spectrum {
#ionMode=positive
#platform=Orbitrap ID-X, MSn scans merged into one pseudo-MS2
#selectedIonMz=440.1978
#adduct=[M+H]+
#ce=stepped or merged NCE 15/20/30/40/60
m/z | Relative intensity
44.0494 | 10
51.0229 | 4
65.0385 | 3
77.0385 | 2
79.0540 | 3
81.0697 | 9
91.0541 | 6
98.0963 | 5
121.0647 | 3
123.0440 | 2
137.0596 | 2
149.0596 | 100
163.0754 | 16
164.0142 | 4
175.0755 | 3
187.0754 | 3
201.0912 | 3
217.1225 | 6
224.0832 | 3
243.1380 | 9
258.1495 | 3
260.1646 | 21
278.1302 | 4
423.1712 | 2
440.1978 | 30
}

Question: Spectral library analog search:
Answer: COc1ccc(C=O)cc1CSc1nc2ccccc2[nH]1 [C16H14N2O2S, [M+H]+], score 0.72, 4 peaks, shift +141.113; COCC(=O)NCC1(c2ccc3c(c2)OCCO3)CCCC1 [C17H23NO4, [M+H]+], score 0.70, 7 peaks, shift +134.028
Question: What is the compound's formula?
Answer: C24H26FN3O4
Question: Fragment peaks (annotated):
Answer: 260.1646 C16H22NO2+, 163.0754 C10H11O2+, 149.0596 C9H9O2+, 81.0697 C6H9+, 44.0494 C2H6N+
Question: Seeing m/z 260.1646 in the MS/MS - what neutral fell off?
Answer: C8H5FN2O2
Question: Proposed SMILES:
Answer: c12cc3c(cc1OCCO2)C1(CCCC1)CN(C(=O)Nc1ccc(F)c(C(N)=O)c1)C3C
